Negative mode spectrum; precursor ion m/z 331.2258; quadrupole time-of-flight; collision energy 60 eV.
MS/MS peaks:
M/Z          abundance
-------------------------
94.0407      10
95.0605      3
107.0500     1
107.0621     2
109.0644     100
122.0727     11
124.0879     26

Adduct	[M-H]-
Fragments	124.0879 C6H10N3-; 122.0727 C6H8N3-; 94.0407 C4H4N3-
Formula	C17H28N6O
Smiles	Cc1nn(C(C)(C)C)cc1C(C)NC(=O)Nc1cc(CC)nn1C
